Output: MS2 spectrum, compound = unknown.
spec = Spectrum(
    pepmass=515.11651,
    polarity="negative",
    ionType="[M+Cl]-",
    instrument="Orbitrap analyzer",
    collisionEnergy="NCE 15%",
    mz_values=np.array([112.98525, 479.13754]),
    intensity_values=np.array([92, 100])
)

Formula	C24H24N4O5S
Smiles	c1cc(Oc2ccc(NC(=O)NC(C)c3nccs3)c(OC)c2)c2cc(OC)c(OC)cc2n1
